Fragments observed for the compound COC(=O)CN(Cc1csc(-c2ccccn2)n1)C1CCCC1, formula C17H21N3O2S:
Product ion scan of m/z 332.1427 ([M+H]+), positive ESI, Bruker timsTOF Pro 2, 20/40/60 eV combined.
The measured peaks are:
over 30% | 175.033 [C9H7N2S+]
5 to 30% | 70.995 105.045 177.031 264.080 [C12H14N3O2S+] 272.122 [C15H18N3S+] 332.143 [C17H22N3O2S+]
